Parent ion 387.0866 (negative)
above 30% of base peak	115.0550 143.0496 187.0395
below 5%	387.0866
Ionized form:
[M-H]-
Candidate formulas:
C15H17F5O6 (-1.7 ppm), C23H16O6 (-2.1 ppm), C11H14ClF5N8 (-2.9 ppm), C16H21F5OS2 (-3.9 ppm); 89 CHNOPSFCl formulas within 5 ppm
Best-fit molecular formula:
C23H16O6
Putative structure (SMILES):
O=C(O)c1cc2ccccc2c(Cc2c(O)c(C(=O)O)cc3ccccc23)c1O
Name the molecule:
Pamoic acid
Which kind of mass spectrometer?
Orbitrap ID-X, MSn scans merged into one pseudo-MS2
CE:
stepped or merged NCE 15/20/40/60
